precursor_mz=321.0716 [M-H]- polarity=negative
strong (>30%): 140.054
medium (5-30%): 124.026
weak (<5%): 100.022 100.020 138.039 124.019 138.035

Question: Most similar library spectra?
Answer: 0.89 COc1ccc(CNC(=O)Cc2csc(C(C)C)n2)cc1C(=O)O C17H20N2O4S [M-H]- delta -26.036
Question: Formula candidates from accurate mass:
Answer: C15H15FN2O3S (+0.4 ppm), C10H10N8O5 (+4.5 ppm), C17H16ClFO3 (+5.2 ppm), C19H15O3P (+9.3 ppm); 84 CHNOPSFCl formulas within 10 ppm
Question: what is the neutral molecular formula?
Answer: C15H15FN2O3S
Question: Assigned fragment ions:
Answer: 140.054 C7H10NS-; 100.022 C4H6NS-
Question: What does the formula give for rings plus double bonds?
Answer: 9
Question: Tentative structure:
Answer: CC(C)c1nc(CC(=O)Nc2ccc(F)c(C(=O)O)c2)cs1
Question: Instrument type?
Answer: Bruker timsTOF Pro 2
Question: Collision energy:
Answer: 40 eV
Question: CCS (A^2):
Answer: 173.5
